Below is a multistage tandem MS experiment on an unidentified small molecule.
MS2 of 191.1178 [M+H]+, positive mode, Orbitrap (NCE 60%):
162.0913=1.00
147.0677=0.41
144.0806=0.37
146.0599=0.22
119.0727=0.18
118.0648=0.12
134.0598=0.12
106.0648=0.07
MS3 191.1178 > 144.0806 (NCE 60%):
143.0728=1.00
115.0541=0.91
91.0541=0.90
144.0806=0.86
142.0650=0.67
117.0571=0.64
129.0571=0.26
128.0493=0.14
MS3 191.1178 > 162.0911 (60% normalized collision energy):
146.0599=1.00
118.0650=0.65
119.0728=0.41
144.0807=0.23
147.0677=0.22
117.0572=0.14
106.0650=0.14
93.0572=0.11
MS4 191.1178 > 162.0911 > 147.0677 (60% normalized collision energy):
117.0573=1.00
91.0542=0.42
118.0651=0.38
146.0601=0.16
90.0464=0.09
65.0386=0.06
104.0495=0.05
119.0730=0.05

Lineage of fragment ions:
C11H15N2O+ -(CH5NO)-> C10H10N+
C11H15N2O+ -(CH3N)-> C10H12NO+ -(CH3)-> C9H9NO+
{"formula": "C11H14N2O", "name": "5H-Spiro[furo[3,4-b]pyridine-7,4'-piperidine]", "smiles": "c1cnc2c(c1)COC21CCNCC1"}
